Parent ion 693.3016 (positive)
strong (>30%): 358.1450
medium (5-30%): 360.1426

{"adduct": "[2M+Na]+", "neutral_mass": "335.1555", "formula": "C18H25NO3S", "precursor_ion": "C36H50N2NaO6S2+", "fragments": "358.1450 C18H25NNaO3S+", "rdbe": "7", "instrument": "Bruker timsTOF Pro 2", "collision_energy": "40 eV", "ccs": "272.4"}
